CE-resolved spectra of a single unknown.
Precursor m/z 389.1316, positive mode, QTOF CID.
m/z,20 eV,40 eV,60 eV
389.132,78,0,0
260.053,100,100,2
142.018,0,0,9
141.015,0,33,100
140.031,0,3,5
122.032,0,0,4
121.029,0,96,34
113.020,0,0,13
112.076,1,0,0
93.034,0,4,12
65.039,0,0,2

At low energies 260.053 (C14H8F2NO2+) dominates the spectrum; 141.015 (C7H3F2O+) does so at high energies.
1. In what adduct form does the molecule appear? [M+H]+
2. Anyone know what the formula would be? C20H18F2N2O4
3. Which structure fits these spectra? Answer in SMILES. O=C(Nc1ccc(C(=O)N2CCC(C(=O)O)CC2)cc1)c1cc(F)ccc1F
